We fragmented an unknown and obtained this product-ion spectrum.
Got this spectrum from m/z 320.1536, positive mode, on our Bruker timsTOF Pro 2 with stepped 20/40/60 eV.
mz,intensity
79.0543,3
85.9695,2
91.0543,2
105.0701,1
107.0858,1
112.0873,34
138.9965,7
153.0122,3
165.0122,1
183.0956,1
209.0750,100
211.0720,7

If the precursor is [M+H]+, then M = 320.1536 - 1.0073 = 319.1463 Da.
The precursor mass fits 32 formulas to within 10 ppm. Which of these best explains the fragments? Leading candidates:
C14H23ClFN3O2 +0.1 ppm, 94%
C13H23FN3O3P +0.7 ppm, 94%
C15H21N5OS -1.1 ppm, 100%
C12H22FN5O2S -4.7 ppm, 99%
C13H26N3O2PS -6.3 ppm, 99%
Since C15H21N5OS explains more fragment intensity than any rival, it was chosen (-1.1 ppm, RDBE 8).
My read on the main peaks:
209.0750 C10H13N2OS+, loss of C5H9N3
153.0122 C6H5N2OS+, loss of C9H17N3
138.9965 C5H3N2OS+, loss of C10H19N3
112.0873 C5H10N3+, loss of C10H12N2OS
Possible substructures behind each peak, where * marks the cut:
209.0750 *C(=O)Nc1nc2c(s1)CCCCCC2
112.0873 *NCCn1cccn1
Pretty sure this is 1-{4H,5H,6H,7H,8H,9H-cycloocta[d][1,3]thiazol-2-yl}-3-[2-(1H-pyrazol-1-yl)ethyl]urea, C15H21N5OS, SMILES C(=O)(NCCn1cccn1)Nc1nc2c(s1)CCCCCC2.
